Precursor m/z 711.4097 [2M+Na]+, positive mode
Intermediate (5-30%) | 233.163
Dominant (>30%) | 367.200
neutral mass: 344.2100
formula: C20H28N2O3
name: 2-cyclopentyl-1-[4-(2-hydroxy-5-methylbenzoyl)-1,4-diazepan-1-yl]ethan-1-one
smiles: Cc1ccc(O)c(C(=O)N2CCCN(C(=O)CC3CCCC3)CC2)c1
instrument: Bruker timsTOF Pro 2
collision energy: 40 eV
ccs: 260.2
